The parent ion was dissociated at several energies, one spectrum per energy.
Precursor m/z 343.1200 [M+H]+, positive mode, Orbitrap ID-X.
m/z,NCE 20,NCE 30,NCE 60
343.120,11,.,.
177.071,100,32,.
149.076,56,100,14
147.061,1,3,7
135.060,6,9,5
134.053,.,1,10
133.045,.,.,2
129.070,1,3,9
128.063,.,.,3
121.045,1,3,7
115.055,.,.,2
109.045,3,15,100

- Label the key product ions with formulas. 149.076 C10H10F+, 109.045 C7H6F+
- Give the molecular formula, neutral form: C17H15FN4O3
- Write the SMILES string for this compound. n1c(-c2cn(C)c(=O)[nH]c2=O)noc1C1(Cc2ccc(F)cc2)CC1
